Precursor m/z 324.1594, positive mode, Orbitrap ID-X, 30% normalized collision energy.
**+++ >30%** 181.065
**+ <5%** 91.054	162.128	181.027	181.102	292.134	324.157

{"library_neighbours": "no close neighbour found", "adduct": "[M+H]+", "neutral_mass": "323.1521", "formula": "C20H21NO3", "groups": "ester; amide; methoxy; benzene ring; piperidine", "smiles": "COC(=O)C1CCCN(C(=O)c2ccc(-c3ccccc3)cc2)C1"}
